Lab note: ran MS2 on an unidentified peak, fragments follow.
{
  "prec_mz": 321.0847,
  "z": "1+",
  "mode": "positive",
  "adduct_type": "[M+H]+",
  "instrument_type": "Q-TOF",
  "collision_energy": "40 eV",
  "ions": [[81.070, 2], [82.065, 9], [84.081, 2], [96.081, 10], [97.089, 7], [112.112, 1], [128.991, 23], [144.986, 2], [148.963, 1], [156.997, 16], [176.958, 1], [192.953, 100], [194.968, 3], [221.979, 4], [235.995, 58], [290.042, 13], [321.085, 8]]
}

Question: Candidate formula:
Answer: C13H18ClFN2O2S
Question: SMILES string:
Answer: CNCC1CCCN(S(=O)(=O)c2cccc(Cl)c2F)C1
Question: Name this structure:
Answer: {[1-(3-chloro-2-fluorobenzenesulfonyl)piperidin-3-yl]methyl}(methyl)amine
